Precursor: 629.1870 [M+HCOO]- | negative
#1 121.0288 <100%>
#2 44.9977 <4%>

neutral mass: 584.1894
candidate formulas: C24H25FN10O7 (-0.6 ppm), C30H32O12 (-1.0 ppm), C21H30F5N8O2PS (+3.0 ppm), C22H36F4O11S (-4.5 ppm); 369 CHNOPSFCl formulas within 5 ppm
formula: C30H32O12
rdbe: 15
np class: Terpenoids / Monoterpenoids / Pinane monoterpenoids
smiles: CC12CC(O)C3CC1(OC1OC(COC(=O)c4ccccc4)C(O)C(O)C1O)C3(COC(=O)c1ccccc1)C(=O)O2
name: Benzoylalbiflorin
instrument: Orbitrap ID-X
collision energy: stepped or merged NCE 20/30/60
